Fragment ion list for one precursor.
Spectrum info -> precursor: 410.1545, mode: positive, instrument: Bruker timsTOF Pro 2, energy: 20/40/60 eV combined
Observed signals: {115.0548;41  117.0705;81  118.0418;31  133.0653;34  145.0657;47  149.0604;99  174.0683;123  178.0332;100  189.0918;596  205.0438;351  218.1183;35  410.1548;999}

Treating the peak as [M+H]+ leaves a neutral of 410.1545 - 1.0073 = 409.1472 Da.
152 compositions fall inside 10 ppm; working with C22H23N3O3S (+3.0 ppm; RDBE 13).
Reading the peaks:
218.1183 C13H16NO2+, loss of C9H8N2OS
205.0438 C10H9N2OS+, loss of C12H15NO2
189.0918 C12H13O2+, loss of C10H11N3OS
149.0604 C9H9O2+, loss of C13H15N3OS
145.0657 C10H9O+, loss of C12H15N3O2S
117.0705 C9H9+, loss of C13H15N3O3S
115.0548 C9H7+, loss of C13H17N3O3S
The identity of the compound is O=c1[nH]c(CN2CCCC2c2ccc3c(c2)OCCO3)nc2sc3c(c12)CCC3, formula C22H23N3O3S.
